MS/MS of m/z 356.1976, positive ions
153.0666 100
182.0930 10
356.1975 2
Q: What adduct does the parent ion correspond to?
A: [M+H]+
Q: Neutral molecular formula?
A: C20H25N3O3
Q: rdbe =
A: 10
Q: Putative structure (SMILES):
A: Cc1cc(CCNC(=O)N2CC3(CCOCC3)C2c2ccccc2)on1
Q: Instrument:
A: Bruker timsTOF Pro 2
Q: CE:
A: 20 eV
Q: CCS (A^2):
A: 185.1
